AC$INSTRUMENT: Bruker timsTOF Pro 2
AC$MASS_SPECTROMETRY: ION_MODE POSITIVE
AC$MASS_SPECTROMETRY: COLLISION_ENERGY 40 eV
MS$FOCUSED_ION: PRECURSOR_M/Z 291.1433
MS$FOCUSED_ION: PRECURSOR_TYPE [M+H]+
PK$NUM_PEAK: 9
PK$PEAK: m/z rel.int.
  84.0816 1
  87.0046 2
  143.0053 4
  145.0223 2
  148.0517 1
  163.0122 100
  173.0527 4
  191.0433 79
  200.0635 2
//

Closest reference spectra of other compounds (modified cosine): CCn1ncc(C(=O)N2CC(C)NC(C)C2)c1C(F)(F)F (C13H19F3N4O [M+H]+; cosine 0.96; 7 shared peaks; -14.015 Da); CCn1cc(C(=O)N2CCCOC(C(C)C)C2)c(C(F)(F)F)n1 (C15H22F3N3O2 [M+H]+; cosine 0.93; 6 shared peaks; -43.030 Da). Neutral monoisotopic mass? 290.1354. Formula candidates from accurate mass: C9H18F4N4O2 (-1.9 ppm), C12H17F3N4O (+2.0 ppm), C14H26O2S2 (-4.8 ppm), C14H18N4O3 (-6.4 ppm), C11H21F3O5 (+6.6 ppm); 21 CHNOPSFCl formulas within 10 ppm. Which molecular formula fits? C12H17F3N4O. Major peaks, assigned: 191.0433 C7H6F3N2O+; 173.0527 C7H7F2N2O+; 163.0122 C5H2F3N2O+; 143.0053 C5HF2N2O+. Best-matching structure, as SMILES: CCn1ncc(C(=O)N2CCCNCC2)c1C(F)(F)F.
